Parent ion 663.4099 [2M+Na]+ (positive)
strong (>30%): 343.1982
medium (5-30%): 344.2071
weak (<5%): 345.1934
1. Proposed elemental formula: C18H28N2O3
2. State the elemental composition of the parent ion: C36H56N4NaO6+
3. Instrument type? Bruker timsTOF Pro 2
4. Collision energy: 60 eV
5. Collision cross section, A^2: 267.7
